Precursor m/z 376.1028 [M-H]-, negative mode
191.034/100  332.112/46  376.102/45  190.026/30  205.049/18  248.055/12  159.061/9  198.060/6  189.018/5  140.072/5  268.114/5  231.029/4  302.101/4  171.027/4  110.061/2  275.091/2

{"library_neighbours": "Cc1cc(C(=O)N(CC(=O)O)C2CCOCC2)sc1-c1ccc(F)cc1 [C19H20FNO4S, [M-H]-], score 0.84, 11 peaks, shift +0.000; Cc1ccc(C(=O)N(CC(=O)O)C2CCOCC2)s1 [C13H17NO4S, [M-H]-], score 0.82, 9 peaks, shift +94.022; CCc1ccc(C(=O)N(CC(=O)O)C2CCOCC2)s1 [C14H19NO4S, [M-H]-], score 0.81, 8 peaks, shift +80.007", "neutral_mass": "377.1097", "formula": "C19H20FNO4S", "fragments": "332.112 C18H19FNO2S-; 191.034 C11H8FS-; 190.026 C11H7FS-", "smiles": "Cc1sc(C(=O)N(CC(=O)O)C2CCOCC2)cc1-c1ccc(F)cc1", "instrument": "Bruker timsTOF Pro 2", "collision_energy": "stepped 20/40/60 eV", "ccs": "193.4"}
